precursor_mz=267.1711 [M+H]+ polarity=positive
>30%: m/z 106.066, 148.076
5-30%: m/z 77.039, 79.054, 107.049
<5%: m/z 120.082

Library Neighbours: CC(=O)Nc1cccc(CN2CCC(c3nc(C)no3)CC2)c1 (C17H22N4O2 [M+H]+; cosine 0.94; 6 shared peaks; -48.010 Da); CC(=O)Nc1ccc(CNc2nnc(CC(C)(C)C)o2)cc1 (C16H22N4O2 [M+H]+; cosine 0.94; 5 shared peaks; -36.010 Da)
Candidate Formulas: C14H22N2O3 (+2.9 ppm), C13H27ClO3 (-3.9 ppm), C11H26N2O3S (-9.7 ppm); 13 CHNOPSFCl formulas within 10 ppm
Formula: C14H22N2O3
Name: N-(3-{[(2-hydroxy-3-methoxypropyl)(methyl)amino]methyl}phenyl)acetamide
Smiles: COCC(O)CN(C)Cc1cccc(NC(C)=O)c1
Instrument: Bruker timsTOF Pro 2
Collision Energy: 40 eV
Ccs: 159.5
